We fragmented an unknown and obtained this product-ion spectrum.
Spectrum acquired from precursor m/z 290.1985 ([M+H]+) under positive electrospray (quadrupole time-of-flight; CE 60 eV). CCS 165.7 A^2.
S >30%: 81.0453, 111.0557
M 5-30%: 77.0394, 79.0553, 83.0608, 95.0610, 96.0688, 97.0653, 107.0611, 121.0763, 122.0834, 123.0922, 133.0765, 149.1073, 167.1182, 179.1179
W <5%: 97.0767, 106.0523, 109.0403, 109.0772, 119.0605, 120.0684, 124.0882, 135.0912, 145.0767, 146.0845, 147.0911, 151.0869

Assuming [M+H]+, subtracting the adduct gives 290.1985 - 1.0073 = 289.1912 Da for the neutral.
8 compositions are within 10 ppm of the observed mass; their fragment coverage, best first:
C15H23N5O +3.3 ppm, 100%
C12H24FN5O2 -0.6 ppm, 75%
C13H28N3O2P -2.4 ppm, 73%
The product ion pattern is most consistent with C15H23N5O (mass error +3.3 ppm, RDBE 7).
Peak-by-peak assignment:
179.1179 C10H15N2O+, loss of C5H9N3
133.0765 C8H9N2+, loss of C7H15N3O
121.0763 C7H9N2+, loss of C8H15N3O
111.0557 C5H7N2O+, loss of C10H17N3
95.0610 C5H7N2+, loss of C10H17N3O
83.0608 C4H7N2+, loss of C11H17N3O
81.0453 C4H5N2+, loss of C11H19N3O
Which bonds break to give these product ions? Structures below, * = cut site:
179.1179 *CC1CCCOC1c1nccn1C
111.0557 *OC(*)c1nccn1C
95.0610 *C(*)c1nccn1C
Best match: methyl({[(2R,3S)-2-(1-methyl-1H-imidazol-2-yl)oxan-3-yl]methyl})[(1H-pyrazol-3-yl)methyl]amine (C15H23N5O), SMILES CN(Cc1cc[nH]n1)CC1CCCOC1c1nccn1C
